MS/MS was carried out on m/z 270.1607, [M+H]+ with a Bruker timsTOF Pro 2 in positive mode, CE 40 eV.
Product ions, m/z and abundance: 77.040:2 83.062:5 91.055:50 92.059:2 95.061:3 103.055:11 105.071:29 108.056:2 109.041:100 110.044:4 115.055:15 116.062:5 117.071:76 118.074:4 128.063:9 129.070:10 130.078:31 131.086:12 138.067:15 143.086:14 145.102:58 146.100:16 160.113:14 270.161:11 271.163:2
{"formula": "C16H19N3O", "name": "1-methyl-5-(2-methyl-3-phenylpyrrolidine-1-carbonyl)-1H-pyrazole", "smiles": "CC1C(c2ccccc2)CCN1C(=O)c1ccnn1C"}
